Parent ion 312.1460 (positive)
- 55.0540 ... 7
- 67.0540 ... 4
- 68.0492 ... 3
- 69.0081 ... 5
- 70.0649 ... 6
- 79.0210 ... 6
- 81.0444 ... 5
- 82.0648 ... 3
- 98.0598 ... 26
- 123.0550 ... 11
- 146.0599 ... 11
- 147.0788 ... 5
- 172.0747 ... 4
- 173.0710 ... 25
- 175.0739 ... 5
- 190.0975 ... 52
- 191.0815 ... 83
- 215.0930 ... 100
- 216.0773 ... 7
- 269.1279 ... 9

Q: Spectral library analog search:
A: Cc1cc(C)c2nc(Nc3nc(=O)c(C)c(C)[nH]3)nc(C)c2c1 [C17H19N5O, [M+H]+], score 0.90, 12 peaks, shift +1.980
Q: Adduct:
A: [M+H]+
Q: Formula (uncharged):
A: C16H17N5O2
Q: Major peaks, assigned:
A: 190.0975 C10H12N3O+; 175.0739 C9H9N3O+; 173.0710 C10H9N2O+; 147.0788 C8H9N3+; 123.0550 C6H7N2O+; 81.0444 C4H5N2+
Q: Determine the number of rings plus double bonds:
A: 11
Q: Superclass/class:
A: Benzodiazines
Q: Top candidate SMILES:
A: COc1ccc2c(C)nc(Nc3nc(=O)c(C)c(C)[nH]3)nc2c1
Q: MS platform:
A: Orbitrap ID-X
Q: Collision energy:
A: NCE 60%
